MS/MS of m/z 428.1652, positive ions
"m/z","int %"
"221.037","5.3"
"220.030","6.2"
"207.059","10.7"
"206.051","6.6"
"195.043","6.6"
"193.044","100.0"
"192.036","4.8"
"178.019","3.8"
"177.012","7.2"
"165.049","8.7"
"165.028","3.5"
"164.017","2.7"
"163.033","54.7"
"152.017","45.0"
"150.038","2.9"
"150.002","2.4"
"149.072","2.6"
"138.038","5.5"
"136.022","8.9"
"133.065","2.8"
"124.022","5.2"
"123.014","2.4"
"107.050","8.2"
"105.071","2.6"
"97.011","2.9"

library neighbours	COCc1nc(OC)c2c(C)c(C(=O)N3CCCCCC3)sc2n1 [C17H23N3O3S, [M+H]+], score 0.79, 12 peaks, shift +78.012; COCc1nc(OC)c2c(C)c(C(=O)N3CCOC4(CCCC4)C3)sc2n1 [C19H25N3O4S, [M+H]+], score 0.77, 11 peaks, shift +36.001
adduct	[M+H]+
neutral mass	427.1566
formula	C22H25N3O4S
groups	amide; phenol; methoxy; benzene ring; piperidine; thiophene; pyrimidine
name	4-{1-[4-methoxy-2-(methoxymethyl)-5-methylthieno[2,3-d]pyrimidine-6-carbonyl]piperidin-4-yl}phenol
smiles	COCc1nc(OC)c2c(C)c(C(=O)N3CCC(c4ccc(O)cc4)CC3)sc2n1
instrument	Bruker timsTOF Pro 2
collision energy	60 eV
ccs	214.4
